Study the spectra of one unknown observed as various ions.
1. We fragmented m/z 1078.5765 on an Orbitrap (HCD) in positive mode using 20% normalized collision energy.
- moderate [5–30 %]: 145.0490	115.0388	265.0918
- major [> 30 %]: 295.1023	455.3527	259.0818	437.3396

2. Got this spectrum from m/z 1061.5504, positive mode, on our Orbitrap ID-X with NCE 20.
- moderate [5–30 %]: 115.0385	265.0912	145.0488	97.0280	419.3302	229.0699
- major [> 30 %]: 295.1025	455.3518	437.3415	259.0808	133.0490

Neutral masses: 1060.5427 from 1078.5765 as [M+NH4]+, 1060.5431 from 1061.5504 as [M+H]+.
Deduce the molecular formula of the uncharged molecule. C52H84O22
Identify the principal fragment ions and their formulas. from the [M+H]+ precursor, 455.3518 C30H47O3+, 437.3415 C30H45O2+, 295.1025 C11H19O9+, 259.0808 C11H15O7+, 133.0490 C5H9O4+
Biosynthetic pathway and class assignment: Terpenoids / Triterpenoids / Oleanane triterpenoids
Annotated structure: C12(C)CC(O)C34CCC(C)(C=O)CC3C1(CCC1C3(C)CCC(OC5OCC(OC6OC(CO)C(O)C(O)C6OC6OCC(O)C(O)C6O)C(O)C5OC5OC(CO)C(O)C(O)C5O)C(C)(C)C3CCC12C)OC4
